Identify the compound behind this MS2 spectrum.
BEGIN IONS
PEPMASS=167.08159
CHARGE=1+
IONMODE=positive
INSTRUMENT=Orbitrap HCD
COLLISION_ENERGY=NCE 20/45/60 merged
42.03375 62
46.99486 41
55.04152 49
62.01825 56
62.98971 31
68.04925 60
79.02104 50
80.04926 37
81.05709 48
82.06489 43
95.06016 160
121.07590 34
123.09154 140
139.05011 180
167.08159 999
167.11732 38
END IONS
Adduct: [M+H]+. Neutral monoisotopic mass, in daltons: 166.0742. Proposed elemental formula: C8H10N2O2. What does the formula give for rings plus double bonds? 5. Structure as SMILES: Cn1nc2c(c1C(=O)O)CCC2.
